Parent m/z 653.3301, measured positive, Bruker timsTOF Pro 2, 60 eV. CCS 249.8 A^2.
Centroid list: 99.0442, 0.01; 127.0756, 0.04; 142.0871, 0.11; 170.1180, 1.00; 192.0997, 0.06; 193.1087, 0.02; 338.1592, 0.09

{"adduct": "[2M+Na]+", "formula": "C16H21N5O2", "fragments": "338.1592 C16H21N5NaO2+; 192.0997 C9H15NNaO2+; 170.1180 C9H16NO2+; 142.0871 C7H12NO2+; 127.0756 C7H11O2+", "groups": "ester, tertiary amine, benzene ring, piperidine", "smiles": "CCOC(=O)C1CCCN(Cc2nnnn2-c2ccccc2)C1"}
